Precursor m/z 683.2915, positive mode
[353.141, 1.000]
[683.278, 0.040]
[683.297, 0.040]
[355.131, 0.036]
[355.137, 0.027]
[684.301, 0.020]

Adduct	[2M+Na]+
Formula	C17H22N4OS
Instrument	Bruker timsTOF Pro 2
Collision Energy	20 eV
Ccs	277.1
